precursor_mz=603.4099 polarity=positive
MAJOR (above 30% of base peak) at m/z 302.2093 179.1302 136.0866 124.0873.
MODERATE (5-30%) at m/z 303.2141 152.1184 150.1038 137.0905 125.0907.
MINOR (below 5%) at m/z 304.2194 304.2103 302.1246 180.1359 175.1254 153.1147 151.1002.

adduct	[2M+H]+
formula	C15H23N7
precursor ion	C30H47N14+
groups	secondary amine
smiles	CCc1nc2n(n1)CC(NCc1nnc(C3CC3)n1C)CC2
instrument	Bruker timsTOF Pro 2
collision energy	60 eV
ccs	234.2
